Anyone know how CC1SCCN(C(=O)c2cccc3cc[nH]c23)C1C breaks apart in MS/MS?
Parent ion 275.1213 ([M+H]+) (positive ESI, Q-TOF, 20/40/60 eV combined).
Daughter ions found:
BIG PEAKS: 144.0456 [C9H6NO+]; 116.0502 [C8H6N+]
MID-SIZE PEAKS: 89.0392
CCS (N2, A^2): 162.5
